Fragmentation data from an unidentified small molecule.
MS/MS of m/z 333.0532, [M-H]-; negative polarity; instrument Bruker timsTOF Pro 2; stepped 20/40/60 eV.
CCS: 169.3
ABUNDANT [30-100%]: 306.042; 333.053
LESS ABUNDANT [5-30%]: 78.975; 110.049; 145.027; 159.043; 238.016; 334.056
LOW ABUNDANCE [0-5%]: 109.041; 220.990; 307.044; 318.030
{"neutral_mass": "334.0599", "precursor_ion": "C13H12F3N2O3S-", "fragments": "238.016 C8H7F3NO2S-; 159.043 C8H6F3-; 145.027 C7H4F3-", "formula": "C13H13F3N2O3S", "rdbe": "7", "groups": "aniline nitrogen; sulfonamide; benzene ring; trifluoromethyl", "name": "N-(3,4-dimethyl-1,2-oxazol-5-yl)-1-[3-(trifluoromethyl)phenyl]methanesulfonamide", "smiles": "Cc1noc(NS(=O)(=O)Cc2cccc(C(F)(F)F)c2)c1C"}
